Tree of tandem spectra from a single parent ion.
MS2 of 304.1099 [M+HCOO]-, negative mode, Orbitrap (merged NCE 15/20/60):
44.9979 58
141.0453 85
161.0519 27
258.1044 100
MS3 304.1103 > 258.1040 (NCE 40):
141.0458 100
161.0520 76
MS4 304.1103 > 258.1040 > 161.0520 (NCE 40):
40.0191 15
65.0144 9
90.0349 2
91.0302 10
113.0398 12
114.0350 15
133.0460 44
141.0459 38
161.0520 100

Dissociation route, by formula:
C15H15FN3O3- -(CH2O2)-> C14H13FN3O- -(C5H7NO)-> C9H6FN2-
formula: C14H14FN3O
smiles: O=C(NCC1CC1)c1cc(-c2ccn[nH]2)ccc1F
